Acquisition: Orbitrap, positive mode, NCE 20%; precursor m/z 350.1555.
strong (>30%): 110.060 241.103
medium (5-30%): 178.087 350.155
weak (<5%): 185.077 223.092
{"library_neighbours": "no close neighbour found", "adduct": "[M+H]+", "formula": "C22H20FNO2", "fragments": "241.103 C16H14FO+; 178.087 C10H12NO2+; 110.060 C6H8NO+", "class": "Benzenoids > Benzene and substituted derivatives > Biphenyls and derivatives", "groups": "amide, phenol, benzene ring, aryl fluoride", "smiles": "O=C(CCCc1ccc(-c2ccccc2F)cc1)Nc1ccc(O)cc1", "name": "CMPD1"}
